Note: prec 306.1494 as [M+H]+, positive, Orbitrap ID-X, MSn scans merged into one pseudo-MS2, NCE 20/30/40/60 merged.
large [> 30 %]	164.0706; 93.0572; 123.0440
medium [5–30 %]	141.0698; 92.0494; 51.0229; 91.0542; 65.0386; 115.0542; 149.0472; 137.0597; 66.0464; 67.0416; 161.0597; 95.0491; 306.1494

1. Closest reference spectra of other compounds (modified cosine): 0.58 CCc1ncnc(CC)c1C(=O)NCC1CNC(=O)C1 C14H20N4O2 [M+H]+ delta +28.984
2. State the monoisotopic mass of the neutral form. 305.1416
3. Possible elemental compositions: C12H21ClFN5O (+0.8 ppm), C20H19NO2 (+1.8 ppm), C17H20FNO3 (-2.0 ppm), C12H23N3O4S (+3.9 ppm); 16 CHNOPSFCl formulas within 5 ppm
4. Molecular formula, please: C20H19NO2
5. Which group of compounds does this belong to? Organoheterocyclic compounds / Tetrahydroisoquinolines
6. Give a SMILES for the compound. c1cc(CC2NCCc3cc(O)c(O)cc32)c2ccccc2c1
